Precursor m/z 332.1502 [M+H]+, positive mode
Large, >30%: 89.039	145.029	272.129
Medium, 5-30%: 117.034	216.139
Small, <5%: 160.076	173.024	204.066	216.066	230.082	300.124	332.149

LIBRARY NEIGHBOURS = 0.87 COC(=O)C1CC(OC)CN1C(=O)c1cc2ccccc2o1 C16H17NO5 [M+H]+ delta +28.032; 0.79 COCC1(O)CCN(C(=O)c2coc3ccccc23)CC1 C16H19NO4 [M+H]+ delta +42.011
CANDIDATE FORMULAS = C18H21NO5 (+2.9 ppm), C13H22ClN5O3 (+5.5 ppm), C19H22FNOS (+7.0 ppm); 41 CHNOPSFCl formulas within 10 ppm
FORMULA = C18H21NO5
SMILES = COC(=O)C(CC(C)C)N(C)C(=O)c1cc2ccccc2c(=O)o1
NAME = methyl 4-methyl-2-[N-methyl-1-(1-oxo-1H-isochromen-3-yl)formamido]pentanoate
INSTRUMENT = Bruker timsTOF Pro 2
COLLISION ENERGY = stepped 20/40/60 eV
CCS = 176.6
